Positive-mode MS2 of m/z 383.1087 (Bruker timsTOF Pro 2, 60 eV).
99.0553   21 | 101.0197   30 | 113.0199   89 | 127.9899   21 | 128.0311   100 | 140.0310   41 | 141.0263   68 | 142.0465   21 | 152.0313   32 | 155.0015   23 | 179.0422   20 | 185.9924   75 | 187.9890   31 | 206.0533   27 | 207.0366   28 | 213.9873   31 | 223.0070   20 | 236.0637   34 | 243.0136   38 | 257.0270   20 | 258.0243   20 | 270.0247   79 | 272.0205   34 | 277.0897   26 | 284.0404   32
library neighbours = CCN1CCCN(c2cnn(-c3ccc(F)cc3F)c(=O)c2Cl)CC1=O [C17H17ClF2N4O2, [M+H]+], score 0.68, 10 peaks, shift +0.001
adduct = [M+H]+
formula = C17H17ClF2N4O2
precursor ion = C17H18ClF2N4O2+
smiles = CC(C)N1CCN(c2cnn(-c3ccc(F)cc3F)c(=O)c2Cl)CC1=O
name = 4-chloro-2-(2,4-difluorophenyl)-5-[3-oxo-4-(propan-2-yl)piperazin-1-yl]-2,3-dihydropyridazin-3-one
